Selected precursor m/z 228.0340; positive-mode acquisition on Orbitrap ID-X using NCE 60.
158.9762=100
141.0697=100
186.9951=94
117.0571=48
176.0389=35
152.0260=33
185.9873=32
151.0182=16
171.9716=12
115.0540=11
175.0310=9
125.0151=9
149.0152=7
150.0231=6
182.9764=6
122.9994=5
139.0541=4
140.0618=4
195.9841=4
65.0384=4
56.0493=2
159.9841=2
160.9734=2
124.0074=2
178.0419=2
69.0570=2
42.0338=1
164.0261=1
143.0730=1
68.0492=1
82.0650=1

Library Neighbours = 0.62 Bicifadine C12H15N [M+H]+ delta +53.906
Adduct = [M+H]+
Neutral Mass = 227.0269
Formula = C11H11Cl2N
Groups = secondary amine; benzene ring; piperidine; pyrrolidine; aryl chloride
Smiles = Clc1ccc(C23CNCC2C3)cc1Cl
Name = Amitifadine
